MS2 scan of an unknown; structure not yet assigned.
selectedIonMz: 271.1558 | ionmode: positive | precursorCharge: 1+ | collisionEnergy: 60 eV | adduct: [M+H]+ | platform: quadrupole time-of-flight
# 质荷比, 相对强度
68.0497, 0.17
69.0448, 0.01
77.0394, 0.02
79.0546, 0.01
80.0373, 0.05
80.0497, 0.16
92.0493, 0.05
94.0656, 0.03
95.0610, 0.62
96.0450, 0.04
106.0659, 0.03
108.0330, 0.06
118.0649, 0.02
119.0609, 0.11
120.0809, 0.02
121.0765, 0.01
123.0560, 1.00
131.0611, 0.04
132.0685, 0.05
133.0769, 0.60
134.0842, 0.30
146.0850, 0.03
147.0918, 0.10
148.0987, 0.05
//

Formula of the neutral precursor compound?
C15H18N4O
Annotated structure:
CCc1nc(C(=O)N2CCN(C)c3ccccc32)c[nH]1
